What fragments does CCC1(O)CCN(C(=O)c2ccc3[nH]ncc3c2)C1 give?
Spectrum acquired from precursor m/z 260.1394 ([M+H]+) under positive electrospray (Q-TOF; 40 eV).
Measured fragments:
|idx|mz|I(rel)|label|
|:-:|:-:|:-:|:-:|
|1|90.0345|12|C6H4N+|
|2|117.0455|49|C7H5N2+|
|3|145.0409|100|C8H5N2O+|
